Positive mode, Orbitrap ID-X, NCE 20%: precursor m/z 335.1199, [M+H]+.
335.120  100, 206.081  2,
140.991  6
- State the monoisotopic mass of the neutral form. 334.1129
- Which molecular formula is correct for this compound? C17H16F2N2O3
- What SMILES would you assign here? COc1cc(=O)n2c(c1C(=O)Nc1cc(F)cc(F)c1)CCCC2
- Compound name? N-(3,5-difluorophenyl)-8-methoxy-6-oxo-2,3,4,6-tetrahydro-1H-quinolizine-9-carboxamide
